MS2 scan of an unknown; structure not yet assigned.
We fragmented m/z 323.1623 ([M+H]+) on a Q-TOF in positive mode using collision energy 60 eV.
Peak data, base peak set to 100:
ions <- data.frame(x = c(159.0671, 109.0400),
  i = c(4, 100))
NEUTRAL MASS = 322.1542
PRECURSOR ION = C17H19N6O+
FRAGMENTS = 159.0671 C8H7N4+; 109.0400 C5H5N2O+
FORMULA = C17H18N6O
RDBE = 12
GROUPS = amide; nitrile; benzene ring; imidazole; pyrazole
SMILES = CCC(C)n1nc(C(=O)Nc2nc3cc(C#N)ccc3[nH]2)cc1C
NAME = 1-(butan-2-yl)-N-(5-cyano-1H-1,3-benzodiazol-2-yl)-5-methyl-1H-pyrazole-3-carboxamide
